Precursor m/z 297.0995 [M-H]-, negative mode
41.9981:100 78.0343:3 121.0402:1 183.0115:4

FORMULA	C15H14N4O3
INSTRUMENT	Orbitrap ID-X
COLLISION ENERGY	60% (normalized)
